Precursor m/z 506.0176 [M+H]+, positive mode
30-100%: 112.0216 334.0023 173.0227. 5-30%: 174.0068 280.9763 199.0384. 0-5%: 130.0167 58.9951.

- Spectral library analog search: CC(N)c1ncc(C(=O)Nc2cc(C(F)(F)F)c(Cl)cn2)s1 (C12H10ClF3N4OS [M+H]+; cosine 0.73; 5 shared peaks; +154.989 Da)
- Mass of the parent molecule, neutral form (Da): 505.0102
- Elemental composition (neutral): C17H12Cl2F3N7O2S
- Major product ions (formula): 334.0023 C12H8ClF3N3OS+, 199.0384 C7H8ClN4O+, 173.0227 C5H6ClN4O+, 112.0216 C5H6NS+
- Detected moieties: amide, pyridine, thiazole, pyrimidine, trifluoromethyl, aryl chloride
- Tentative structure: CC(NC(=O)c1ncnc(N)c1Cl)c1ncc(C(=O)Nc2cc(C(F)(F)F)c(Cl)cn2)s1
- MS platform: Orbitrap ID-X
- Collision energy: NCE 30
